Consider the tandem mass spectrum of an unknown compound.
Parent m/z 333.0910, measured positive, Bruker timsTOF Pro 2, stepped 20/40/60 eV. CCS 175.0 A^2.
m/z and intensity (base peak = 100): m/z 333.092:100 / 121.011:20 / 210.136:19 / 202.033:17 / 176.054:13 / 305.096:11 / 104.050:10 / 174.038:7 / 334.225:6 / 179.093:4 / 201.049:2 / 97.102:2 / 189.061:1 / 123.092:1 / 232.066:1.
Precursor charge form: [M+H]+
Neutral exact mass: 332.0831
What's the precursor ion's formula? C16H17N2O4S+
Determine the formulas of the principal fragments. 305.096 C15H17N2O3S+, 202.033 C11H8NOS+, 176.054 C10H10NS+, 174.038 C10H8NS+
Assign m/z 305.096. C15H17N2O3S+
What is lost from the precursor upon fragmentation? CO (carbon monoxide) to 305.096
What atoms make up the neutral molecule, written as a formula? C16H16N2O4S
RDBE: 10
Substructure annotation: carboxylic acid; amide; benzene ring; morpholine; thiazole
Which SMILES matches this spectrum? Cc1nc(-c2ccccc2)sc1C(=O)N1CCOC(C(=O)O)C1
